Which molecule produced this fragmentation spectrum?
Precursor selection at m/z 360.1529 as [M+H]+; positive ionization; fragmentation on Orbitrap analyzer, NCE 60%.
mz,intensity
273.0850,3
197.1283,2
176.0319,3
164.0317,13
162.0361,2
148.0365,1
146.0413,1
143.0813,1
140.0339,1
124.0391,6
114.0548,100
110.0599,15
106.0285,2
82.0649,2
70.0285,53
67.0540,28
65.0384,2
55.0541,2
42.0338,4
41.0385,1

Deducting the [M+H]+ adduct from the precursor gives 360.1529 - 1.0073 = 359.1456 Da.
Accurate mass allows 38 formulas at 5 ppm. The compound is C16H20F3N3O3 (-0.1 ppm, 7 rings plus double bonds).
Observed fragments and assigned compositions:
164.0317 C6H5F3NO+, loss of C10H16N2O2
114.0548 C5H8NO2+, loss of C11H13F3N2O
110.0599 C6H8NO+, loss of C10H13F3N2O2
70.0285 C3H4NO+, loss of C13H17F3N2O2
67.0540 C5H7+, loss of C11H14F3N3O3
Likely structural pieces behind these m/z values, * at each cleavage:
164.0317 *Oc1cccc(C(F)(F)F)n1
114.0548 *C(=O)N1CCOCC1
110.0599 *CC1CCN(C(*)=O)C1
The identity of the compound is O=C(N1CCOCC1)N1CCC(COc2cccc(C(F)(F)F)n2)C1, formula C16H20F3N3O3.
